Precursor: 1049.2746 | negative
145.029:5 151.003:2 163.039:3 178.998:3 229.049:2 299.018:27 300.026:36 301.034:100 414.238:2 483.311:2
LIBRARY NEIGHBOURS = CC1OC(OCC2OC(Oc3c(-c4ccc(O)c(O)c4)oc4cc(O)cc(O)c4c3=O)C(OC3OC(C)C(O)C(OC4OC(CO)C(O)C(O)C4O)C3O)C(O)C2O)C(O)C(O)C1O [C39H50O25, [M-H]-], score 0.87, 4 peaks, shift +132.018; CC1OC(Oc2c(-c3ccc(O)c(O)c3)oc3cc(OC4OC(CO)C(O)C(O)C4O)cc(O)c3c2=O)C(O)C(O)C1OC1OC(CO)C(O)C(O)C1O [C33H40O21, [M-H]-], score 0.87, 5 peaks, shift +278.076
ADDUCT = [M-H]-
FORMULA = C47H54O27
PRECURSOR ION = C47H53O27-
DIAGNOSTIC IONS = 163.039 = coumarate, 151.003 = flavonoid A-ring RDA ion (1,3A-)
CLASS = Phenylpropanoids and polyketides > Flavonoids > Flavonoid glycosides
NP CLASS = Shikimates and Phenylpropanoids / Flavonoids
NAME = Camelliquercetiside A
SMILES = CC1OC(OCC2OC(Oc3c(-c4ccc(O)c(O)c4)oc4cc(O)cc(O)c4c3=O)C(OC(=O)C=Cc3ccc(O)cc3)C(OC3OCC(O)C(O)C3O)C2O)C(O)C(OC2OC(CO)C(O)C(O)C2O)C1O
REPORTED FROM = Camellia sinensis
INSTRUMENT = Orbitrap ID-X
COLLISION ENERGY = NCE 30%
